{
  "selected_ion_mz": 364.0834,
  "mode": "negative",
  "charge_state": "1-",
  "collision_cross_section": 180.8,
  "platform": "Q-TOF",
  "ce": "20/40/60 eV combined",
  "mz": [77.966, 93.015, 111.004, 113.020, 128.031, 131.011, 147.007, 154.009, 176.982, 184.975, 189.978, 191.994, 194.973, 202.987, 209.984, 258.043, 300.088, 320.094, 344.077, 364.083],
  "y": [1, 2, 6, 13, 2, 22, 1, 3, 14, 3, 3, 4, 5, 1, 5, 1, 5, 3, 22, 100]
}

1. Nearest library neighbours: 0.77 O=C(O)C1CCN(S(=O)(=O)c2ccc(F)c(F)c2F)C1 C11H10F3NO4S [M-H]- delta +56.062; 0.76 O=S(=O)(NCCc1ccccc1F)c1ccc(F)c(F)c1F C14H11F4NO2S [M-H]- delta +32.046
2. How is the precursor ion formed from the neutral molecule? [M-H]-
3. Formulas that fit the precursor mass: C15H18F3NO4S (-0.5 ppm), C10H22ClFN3O6P (-3.3 ppm), C16H17ClFN5S (+8.1 ppm); 119 CHNOPSFCl formulas within 10 ppm
4. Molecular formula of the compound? C15H18F3NO4S
5. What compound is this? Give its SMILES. CC(CC(=O)O)C1CCCN(S(=O)(=O)c2ccc(F)c(F)c2F)C1
